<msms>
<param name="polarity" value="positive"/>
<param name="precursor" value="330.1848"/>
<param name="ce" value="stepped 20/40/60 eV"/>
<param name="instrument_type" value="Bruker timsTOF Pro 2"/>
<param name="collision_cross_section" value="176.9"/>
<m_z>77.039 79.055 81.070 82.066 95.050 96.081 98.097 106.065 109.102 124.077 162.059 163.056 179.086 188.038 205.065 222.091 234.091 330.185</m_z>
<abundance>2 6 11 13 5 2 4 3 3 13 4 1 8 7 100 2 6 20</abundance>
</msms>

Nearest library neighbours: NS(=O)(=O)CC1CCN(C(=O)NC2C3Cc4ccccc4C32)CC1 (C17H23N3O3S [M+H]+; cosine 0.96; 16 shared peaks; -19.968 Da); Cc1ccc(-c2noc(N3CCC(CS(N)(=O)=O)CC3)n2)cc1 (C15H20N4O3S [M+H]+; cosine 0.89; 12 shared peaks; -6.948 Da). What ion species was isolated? [M+H]+. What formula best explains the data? C15H27N3O3S. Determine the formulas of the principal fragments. 188.038 C7H10NO3S+; 124.077 C7H10NO+; 82.066 C5H8N+; 81.070 C6H9+; 79.055 C6H7+. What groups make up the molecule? sulfonamide; urea; piperidine. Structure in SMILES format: NS(=O)(=O)CC1CCN(C(=O)NCC2(C3CC3)CCC2)CC1.
